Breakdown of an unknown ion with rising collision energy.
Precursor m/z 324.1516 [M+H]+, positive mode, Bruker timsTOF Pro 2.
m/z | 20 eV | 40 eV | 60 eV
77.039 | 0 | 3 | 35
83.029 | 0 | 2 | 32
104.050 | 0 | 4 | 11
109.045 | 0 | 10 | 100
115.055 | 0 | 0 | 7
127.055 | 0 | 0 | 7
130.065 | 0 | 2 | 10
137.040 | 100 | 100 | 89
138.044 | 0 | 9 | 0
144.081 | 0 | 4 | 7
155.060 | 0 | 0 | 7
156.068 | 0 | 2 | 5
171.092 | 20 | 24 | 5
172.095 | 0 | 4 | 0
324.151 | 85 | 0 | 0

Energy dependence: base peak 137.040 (C8H6FO+) at low CE -> 109.045 (C7H6F+) at high CE.
{"formula": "C19H18FN3O", "smiles": "C(=O)(NCCc1cnn(-c2ccccc2)c1)c1ccc(C)cc1F"}
